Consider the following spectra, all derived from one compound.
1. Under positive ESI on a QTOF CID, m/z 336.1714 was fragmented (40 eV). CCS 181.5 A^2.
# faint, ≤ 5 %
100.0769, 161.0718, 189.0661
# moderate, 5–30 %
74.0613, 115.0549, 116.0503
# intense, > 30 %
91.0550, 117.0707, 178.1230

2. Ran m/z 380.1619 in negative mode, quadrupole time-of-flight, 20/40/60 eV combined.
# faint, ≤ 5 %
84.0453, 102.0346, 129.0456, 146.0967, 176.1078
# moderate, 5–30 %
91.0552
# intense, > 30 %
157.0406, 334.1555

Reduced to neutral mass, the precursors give 335.1641 from 336.1714 as [M+H]+, 335.1637 from 380.1619 as [M+HCOO]-.
Formula: C20H21N3O2
Fragments: from the [M+H]+ precursor, 178.1230 C11H16NO+; 117.0707 C9H9+; 116.0503 C8H6N+; 115.0549 C9H7+; 91.0550 C7H7+
Smiles: N#Cc1cccc(CNC(=O)N2CCOC(Cc3ccccc3)C2)c1
